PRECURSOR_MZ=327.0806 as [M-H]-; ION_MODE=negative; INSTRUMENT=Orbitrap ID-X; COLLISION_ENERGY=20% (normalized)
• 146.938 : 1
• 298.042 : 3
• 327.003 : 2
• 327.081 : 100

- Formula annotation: C17H16N2O3S
- Note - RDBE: 11
- Best-matching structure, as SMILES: CCOc1ccc2cc(S(=O)(=O)Nc3ccncc3)ccc2c1
